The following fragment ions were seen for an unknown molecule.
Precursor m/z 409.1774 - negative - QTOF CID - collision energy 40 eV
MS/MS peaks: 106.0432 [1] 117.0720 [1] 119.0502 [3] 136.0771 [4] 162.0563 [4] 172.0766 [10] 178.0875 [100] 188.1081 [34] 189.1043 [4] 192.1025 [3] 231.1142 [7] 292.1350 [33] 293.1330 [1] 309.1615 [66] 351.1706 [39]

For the [M-H]- case the neutral comes to 409.1774 + 1.0073 = 410.1847 Da.
Elemental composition C23H26N2O5 (+1.2 ppm, RDBE 12), picked from 124 formulas within 10 ppm.
Going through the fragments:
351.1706 C21H23N2O3-, loss of C2H2O2
309.1615 C19H21N2O2-, loss of C4H4O3
292.1350 C19H18NO2-, loss of C4H7NO3
231.1142 C13H15N2O2-, loss of C10H10O3
188.1081 C12H14NO-, loss of C11H11NO4
178.0875 C10H12NO2-, loss of C13H13NO3
172.0766 C11H10NO-, loss of C12H15NO4
Candidate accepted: CC(=O)N1CCc2ccccc2C1CC(=O)NCCc1ccc(OCC(=O)O)cc1, C23H26N2O5.
